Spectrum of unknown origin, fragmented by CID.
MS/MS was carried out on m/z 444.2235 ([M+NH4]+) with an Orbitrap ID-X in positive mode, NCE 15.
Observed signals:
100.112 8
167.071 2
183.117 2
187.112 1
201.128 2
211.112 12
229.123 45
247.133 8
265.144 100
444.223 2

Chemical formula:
C21H30O9
Elucidated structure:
C=C1C(=O)OC2C1CCC(C)(O)C1CC(OC3OC(CO)C(O)C(O)C3O)C(=C)C21
